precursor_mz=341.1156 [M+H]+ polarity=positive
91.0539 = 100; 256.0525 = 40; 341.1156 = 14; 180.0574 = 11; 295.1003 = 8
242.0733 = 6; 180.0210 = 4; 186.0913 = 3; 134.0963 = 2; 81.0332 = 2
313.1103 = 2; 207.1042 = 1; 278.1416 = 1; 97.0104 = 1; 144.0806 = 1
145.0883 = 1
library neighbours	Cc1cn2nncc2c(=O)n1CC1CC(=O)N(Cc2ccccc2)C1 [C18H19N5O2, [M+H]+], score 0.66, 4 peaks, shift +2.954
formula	C18H17ClN4O
fragments	91.0539 C7H7+
rdbe	12
smiles	CCN(Cc1ccccc1)C(=O)c1cn(-c2ccccc2Cl)nn1
instrument	Orbitrap ID-X
collision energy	20% (normalized)
